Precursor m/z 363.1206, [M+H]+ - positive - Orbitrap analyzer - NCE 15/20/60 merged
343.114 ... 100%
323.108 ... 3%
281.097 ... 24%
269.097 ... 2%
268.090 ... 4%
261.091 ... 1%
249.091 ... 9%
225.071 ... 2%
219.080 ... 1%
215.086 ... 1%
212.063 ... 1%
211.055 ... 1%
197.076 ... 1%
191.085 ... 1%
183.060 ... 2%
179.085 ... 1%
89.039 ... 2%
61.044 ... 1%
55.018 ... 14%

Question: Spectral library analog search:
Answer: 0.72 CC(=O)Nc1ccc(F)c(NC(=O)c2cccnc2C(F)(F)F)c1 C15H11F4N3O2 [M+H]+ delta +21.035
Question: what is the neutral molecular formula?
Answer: C20H17F3O3
Question: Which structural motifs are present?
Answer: ketone, benzene ring, trifluoromethyl
Question: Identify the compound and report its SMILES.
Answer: O=C1CCCC2=C1C(c1ccccc1C(F)(F)F)C1=C(CCCC1=O)O2
